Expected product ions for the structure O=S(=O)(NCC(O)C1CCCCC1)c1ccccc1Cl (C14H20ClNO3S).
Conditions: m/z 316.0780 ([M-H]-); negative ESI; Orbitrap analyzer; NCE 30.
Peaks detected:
126.995 = 25
141.001 = 8 (C6H5O2S-)
174.962 = 13 (C6H4ClO2S-)
189.973 = 68 (C6H5ClNO2S-)
280.100 = 30 (C14H18NO3S-)
316.077 = 100 (C14H19ClNO3S-)
